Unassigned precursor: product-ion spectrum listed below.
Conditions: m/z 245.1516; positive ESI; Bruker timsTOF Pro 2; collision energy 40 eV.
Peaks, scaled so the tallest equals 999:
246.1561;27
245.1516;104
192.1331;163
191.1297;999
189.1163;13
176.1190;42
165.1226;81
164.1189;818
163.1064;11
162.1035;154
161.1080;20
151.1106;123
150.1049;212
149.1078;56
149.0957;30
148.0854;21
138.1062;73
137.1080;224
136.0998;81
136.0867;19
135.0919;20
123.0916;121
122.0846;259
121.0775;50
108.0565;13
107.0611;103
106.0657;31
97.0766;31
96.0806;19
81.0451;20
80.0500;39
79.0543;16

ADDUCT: [M+H]+
FORMULA: C12H16N6
SMILES: CCc1cc(N2CCn3cnnc3C2)nc(C)n1
